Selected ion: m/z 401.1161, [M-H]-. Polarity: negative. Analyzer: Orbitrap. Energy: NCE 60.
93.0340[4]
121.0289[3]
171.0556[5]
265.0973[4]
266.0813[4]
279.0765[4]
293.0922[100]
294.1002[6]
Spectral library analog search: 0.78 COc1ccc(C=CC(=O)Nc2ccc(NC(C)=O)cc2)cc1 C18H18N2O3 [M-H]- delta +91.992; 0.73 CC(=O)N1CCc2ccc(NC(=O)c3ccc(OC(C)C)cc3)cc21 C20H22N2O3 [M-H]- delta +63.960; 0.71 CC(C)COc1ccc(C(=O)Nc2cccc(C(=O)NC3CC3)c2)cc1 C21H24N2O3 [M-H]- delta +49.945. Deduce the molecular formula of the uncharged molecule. C20H22N2O5S. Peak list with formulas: 294.1002 C17H14N2O3-; 293.0922 C17H13N2O3-; 171.0556 C10H7N2O-. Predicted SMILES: CCCS(=O)(=O)N1CCCc2ccc(NC(=O)c3ccc4c(c3)OCO4)cc21. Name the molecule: N-[1-(propane-1-sulfonyl)-1,2,3,4-tetrahydroquinolin-7-yl]-2H-1,3-benzodioxole-5-carboxamide.
